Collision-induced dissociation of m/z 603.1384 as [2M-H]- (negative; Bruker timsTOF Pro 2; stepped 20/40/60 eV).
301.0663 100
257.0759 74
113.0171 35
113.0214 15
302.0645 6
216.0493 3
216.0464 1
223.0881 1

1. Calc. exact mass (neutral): 302.0725
2. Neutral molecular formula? C15H14N2O3S
3. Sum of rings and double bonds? 10
4. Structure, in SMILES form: O=C(O)c1csc(CNC(=O)C2CC2c2ccccc2)n1
5. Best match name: 2-{[(2-phenylcyclopropyl)formamido]methyl}-1,3-thiazole-4-carboxylic acid
